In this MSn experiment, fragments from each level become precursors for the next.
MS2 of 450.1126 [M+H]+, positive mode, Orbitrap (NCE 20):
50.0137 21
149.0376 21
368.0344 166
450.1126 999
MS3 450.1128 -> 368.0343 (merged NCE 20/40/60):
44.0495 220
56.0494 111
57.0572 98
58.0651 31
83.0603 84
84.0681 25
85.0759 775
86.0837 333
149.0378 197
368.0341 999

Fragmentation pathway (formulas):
C18H23F3N3O3S2+ -(C6H10)-> C12H13F3N3O3S2+
MolecularFormula: C18H22F3N3O3S2
Q: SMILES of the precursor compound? O=S(=O)(c1cc(-c2cc(C(F)(F)F)on2)cs1)N1CCN(C2CCCCC2)CC1
What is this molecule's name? 1-CYCLOHEXYL-4-({4-[5-(TRIFLUOROMETHYL)-1,2-OXAZOL-3-YL]THIOPHEN-2-YL}SULFONYL)PIPERAZINE
